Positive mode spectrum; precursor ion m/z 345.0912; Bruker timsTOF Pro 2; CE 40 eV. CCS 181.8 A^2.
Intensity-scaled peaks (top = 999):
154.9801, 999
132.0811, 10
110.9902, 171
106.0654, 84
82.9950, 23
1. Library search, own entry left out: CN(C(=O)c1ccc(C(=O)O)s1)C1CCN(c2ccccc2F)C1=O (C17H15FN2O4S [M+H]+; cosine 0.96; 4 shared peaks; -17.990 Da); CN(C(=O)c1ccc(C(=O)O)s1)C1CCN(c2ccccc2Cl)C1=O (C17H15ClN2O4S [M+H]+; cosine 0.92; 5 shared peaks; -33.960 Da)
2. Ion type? [M+H]+
3. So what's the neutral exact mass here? 344.0831
4. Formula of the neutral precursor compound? C17H16N2O4S
5. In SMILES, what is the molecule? CN(C(=O)c1ccc(C(=O)O)s1)C1CCN(c2ccccc2)C1=O
